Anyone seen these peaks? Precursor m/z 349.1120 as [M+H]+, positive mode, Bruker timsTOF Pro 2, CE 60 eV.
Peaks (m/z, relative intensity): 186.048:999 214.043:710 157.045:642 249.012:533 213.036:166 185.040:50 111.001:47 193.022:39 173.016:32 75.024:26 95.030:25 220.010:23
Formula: C18H18ClFN2O2
Smiles: NCC1CCN(C(=O)c2cc(Cl)ccc2Oc2ccc(F)cc2)C1
